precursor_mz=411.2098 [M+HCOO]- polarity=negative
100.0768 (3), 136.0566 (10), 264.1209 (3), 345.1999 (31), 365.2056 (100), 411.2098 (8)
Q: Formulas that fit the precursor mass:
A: C20H28F2N2O2 (-0.8 ppm), C18H27F5N2 (+5.9 ppm), C16H24F2N8 (+6.5 ppm), C13H31ClN8S (+9.6 ppm); 36 CHNOPSFCl formulas within 10 ppm
Q: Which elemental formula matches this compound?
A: C20H28F2N2O2
Q: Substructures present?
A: amide, benzene ring
Q: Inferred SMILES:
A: CC(C)(C)C(=O)NC1CCC(C(=O)NCc2ccc(C(F)F)cc2)CC1
Q: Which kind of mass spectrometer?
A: Bruker timsTOF Pro 2
Q: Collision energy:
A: 20/40/60 eV combined
Q: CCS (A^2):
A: 204.3
